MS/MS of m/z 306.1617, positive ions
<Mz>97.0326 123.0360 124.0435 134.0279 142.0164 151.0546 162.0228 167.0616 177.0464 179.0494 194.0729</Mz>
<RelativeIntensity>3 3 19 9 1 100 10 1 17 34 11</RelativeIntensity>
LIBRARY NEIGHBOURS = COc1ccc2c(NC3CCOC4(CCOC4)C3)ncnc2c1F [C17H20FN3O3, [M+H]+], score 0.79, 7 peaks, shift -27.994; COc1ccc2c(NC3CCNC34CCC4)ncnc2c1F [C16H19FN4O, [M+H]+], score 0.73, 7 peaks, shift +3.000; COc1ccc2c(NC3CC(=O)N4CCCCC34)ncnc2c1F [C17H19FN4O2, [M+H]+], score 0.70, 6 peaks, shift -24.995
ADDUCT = [M+H]+
FORMULA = C16H20FN3O2
FRAGMENTS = 194.0729 C9H9FN3O+; 177.0464 C9H6FN2O+; 162.0228 C8H3FN2O+; 134.0279 C7H3FN2+
NAME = 8-fluoro-7-methoxy-N-(3-propyloxolan-3-yl)quinazolin-4-amine
SMILES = CCCC1(Nc2ncnc3c(F)c(OC)ccc23)CCOC1
INSTRUMENT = Bruker timsTOF Pro 2
COLLISION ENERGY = 60 eV
CCS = 172.3
